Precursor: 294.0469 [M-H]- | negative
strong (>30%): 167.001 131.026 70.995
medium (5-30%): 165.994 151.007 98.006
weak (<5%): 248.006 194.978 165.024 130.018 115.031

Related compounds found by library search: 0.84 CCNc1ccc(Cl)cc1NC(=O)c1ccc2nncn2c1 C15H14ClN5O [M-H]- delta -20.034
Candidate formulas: C13H14ClN3OS (-1.5 ppm), C8H8F3N5O4 (+4.5 ppm), C6H16F2N3O4PS (-8.6 ppm); 54 CHNOPSFCl formulas within 10 ppm
Top-ranked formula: C13H14ClN3OS
Main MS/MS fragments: 167.001 C7H4ClN2O-; 165.994 C7H3ClN2O-; 131.026 C7H3N2O-
Which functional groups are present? amide, aniline nitrogen, benzene ring, thiazole, aryl chloride
Can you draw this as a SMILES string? c1(C(=O)Nc2cc(Cl)ccc2NCC)scnc1C
MS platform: Bruker timsTOF Pro 2
CE: 60 eV
Collision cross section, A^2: 166.7
